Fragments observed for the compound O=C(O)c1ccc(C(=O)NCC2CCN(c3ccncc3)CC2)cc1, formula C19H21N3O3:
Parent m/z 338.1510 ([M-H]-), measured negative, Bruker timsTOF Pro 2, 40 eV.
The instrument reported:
# MZ	Abundance [%]	Annotation
92.0517	3	C6H6N-
93.0465	52	C5H5N2-
120.0458	100	C7H6NO-
173.1079	12	C11H13N2-
